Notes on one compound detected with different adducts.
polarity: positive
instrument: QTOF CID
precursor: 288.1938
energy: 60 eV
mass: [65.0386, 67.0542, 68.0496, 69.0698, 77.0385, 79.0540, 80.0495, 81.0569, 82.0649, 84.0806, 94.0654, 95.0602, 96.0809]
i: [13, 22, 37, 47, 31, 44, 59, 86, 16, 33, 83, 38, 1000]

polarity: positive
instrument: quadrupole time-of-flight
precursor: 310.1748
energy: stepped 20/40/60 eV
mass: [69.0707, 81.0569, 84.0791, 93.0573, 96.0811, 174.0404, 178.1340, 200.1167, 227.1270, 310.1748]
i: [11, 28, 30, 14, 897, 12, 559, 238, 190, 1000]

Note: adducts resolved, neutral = 287.1865 from 288.1938 as [M+H]+, 287.1856 from 310.1748 as [M+Na]+.
Empirical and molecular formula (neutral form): C14H21N7. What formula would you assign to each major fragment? from the [M+Na]+ precursor, 200.1167 C10H15N3Na+; 178.1340 C10H16N3+; 96.0811 C6H10N+. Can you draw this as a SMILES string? Cc1cnn(CC2CCCN2Cc2nnnn2C2CC2)c1.
